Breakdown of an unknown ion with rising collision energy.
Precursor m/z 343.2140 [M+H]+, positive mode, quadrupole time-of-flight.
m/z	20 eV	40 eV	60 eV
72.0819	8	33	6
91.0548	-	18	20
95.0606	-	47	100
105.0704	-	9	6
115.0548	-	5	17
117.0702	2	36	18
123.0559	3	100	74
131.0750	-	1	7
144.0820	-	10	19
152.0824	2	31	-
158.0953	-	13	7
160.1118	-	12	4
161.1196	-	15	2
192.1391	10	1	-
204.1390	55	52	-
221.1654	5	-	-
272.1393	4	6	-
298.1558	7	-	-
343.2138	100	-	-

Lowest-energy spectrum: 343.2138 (C19H27N4O2+) on top. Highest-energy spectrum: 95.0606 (C5H7N2+) on top.
{"fragments": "204.1390 C13H18NO+; 161.1196 C11H15N+; 160.1118 C11H14N+; 158.0953 C11H12N+; 152.0824 C7H10N3O+; 144.0820 C10H10N+; 123.0559 C6H7N2O+; 117.0702 C9H9+", "formula": "C19H26N4O2", "smiles": "CCN1CCOC(CNC(=O)Cc2ccnn2C)C1c1ccccc1"}
